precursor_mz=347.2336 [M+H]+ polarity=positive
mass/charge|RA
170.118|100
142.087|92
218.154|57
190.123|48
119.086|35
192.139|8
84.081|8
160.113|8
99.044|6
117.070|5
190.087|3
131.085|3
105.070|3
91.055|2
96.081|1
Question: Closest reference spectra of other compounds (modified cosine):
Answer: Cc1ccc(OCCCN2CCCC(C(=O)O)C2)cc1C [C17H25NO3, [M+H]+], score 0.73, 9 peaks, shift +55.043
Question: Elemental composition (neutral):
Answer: C20H30N2O3
Question: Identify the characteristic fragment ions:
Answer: 84.081 = tetrahydropyridinium (piperidine type)
Question: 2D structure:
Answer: Cc1ccccc1C1CN(CCCN2CCC(C(=O)O)CC2)CCO1
Question: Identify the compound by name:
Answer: 1-{3-[2-(2-methylphenyl)morpholin-4-yl]propyl}piperidine-4-carboxylic acid
Question: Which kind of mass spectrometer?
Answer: Bruker timsTOF Pro 2
Question: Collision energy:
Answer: 40 eV
Question: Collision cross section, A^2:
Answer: 184.5
